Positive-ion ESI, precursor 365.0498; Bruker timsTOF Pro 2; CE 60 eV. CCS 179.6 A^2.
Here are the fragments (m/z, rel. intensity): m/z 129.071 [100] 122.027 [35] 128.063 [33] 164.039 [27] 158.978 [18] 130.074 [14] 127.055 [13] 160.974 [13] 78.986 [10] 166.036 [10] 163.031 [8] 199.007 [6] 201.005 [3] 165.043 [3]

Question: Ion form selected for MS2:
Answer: [M+H]+
Question: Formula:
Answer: C14H18Cl2N2O3S
Question: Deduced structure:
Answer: N1(C(=O)CN(C)S(C)(=O)=O)CCCC1c1ccc(Cl)c(Cl)c1
